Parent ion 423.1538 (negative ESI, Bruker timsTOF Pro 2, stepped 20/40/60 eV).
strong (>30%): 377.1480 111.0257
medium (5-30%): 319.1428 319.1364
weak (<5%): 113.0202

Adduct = [M+HCOO]-
Neutral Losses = CH2O2 (formic acid from the adduct) to 377.1480
Formula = C20H21F3N2O2
Groups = amide, tertiary amine, benzene ring, piperidine, aryl fluoride
Smiles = O=C(COc1ccc(F)cc1)NC1CCN(Cc2ccc(F)c(F)c2)CC1
Name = N-{1-[(3,4-difluorophenyl)methyl]piperidin-4-yl}-2-(4-fluorophenoxy)acetamide
